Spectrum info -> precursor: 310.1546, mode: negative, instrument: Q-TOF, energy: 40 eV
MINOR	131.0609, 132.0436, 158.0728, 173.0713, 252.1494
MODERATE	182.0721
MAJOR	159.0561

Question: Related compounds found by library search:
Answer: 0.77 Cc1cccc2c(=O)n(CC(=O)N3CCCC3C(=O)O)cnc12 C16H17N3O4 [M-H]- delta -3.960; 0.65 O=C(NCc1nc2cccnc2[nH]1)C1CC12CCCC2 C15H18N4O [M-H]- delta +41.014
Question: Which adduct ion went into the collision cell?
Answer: [M-H]-
Question: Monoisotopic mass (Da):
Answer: 311.1634
Question: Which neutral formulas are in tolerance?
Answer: C11H26N3O5P (+2.8 ppm), C14H17N9 (+3.8 ppm), C18H21N3O2 (-4.8 ppm), C11H23F2N5OS (+8.8 ppm); 23 CHNOPSFCl formulas within 10 ppm
Question: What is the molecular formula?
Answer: C18H21N3O2
Question: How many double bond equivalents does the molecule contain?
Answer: 10
Question: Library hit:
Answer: N-(dicyclopropylmethyl)-2-[3-(1H-imidazol-1-yl)phenoxy]acetamide
Question: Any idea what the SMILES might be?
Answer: O=C(COc1cccc(-n2ccnc2)c1)NC(C1CC1)C1CC1
